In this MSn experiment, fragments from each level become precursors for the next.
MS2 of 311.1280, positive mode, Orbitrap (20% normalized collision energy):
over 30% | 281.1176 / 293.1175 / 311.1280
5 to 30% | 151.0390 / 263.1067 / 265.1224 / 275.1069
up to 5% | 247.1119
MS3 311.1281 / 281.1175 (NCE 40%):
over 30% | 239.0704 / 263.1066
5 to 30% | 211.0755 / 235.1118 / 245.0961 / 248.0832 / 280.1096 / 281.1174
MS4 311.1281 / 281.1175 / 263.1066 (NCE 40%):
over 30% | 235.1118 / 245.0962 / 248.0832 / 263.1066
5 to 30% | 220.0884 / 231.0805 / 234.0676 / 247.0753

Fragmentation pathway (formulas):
C19H19O4+, minus CH2O gives C18H17O3+, minus H2O gives C18H15O2+
Selected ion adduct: [M+H]+
What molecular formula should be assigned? C19H18O4
Chemical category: Phenanthrenes and derivatives / Phenanthrols
Candidate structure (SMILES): CC1Cc2ccc3c(c2C(O)C1)C(=O)c1cccc(O)c1C3O
